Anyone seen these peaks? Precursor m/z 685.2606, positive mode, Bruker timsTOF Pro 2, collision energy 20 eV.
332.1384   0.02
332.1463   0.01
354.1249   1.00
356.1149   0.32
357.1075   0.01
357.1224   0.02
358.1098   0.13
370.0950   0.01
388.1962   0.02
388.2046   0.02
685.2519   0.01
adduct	[2M+Na]+
formula	C17H21N3O2S
fragments	354.1249 C17H21N3NaO2S+
